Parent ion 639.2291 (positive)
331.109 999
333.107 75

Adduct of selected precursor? [2M+Na]+
Neutral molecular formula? C15H20N2O3S
Instrument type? Bruker timsTOF Pro 2
Which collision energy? 20/40/60 eV combined
CCS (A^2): 256.4
